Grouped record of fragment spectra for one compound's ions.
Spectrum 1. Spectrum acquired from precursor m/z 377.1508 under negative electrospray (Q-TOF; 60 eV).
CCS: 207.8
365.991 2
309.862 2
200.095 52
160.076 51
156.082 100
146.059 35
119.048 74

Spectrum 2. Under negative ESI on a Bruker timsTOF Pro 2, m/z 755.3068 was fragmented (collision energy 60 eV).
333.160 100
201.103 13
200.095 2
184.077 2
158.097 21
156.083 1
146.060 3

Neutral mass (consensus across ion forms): 378.1581 from 377.1508 as [M-H]-; 378.1570 from 755.3068 as [2M-H]-
formula	C22H22N2O4
fragments	from the [M-H]- precursor, 160.076 C10H10NO-; 156.082 C11H10N-; 146.059 C9H8NO-; 119.048 C8H7O-
smiles	CCc1cccc2c(CC(=O)NC(C(=O)O)c3ccc4c(c3)CCO4)c[nH]c12
